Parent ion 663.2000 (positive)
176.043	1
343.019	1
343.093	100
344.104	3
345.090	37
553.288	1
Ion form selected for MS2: [2M+Na]+. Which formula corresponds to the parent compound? C15H17ClN4O2. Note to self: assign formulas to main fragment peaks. 343.093 C15H17ClN4NaO2+. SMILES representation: c1(C)noc(CCNC(=O)N2CCc3c(Cl)cccc3C2)n1. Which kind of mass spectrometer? Bruker timsTOF Pro 2. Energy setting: 40 eV. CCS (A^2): 242.4.
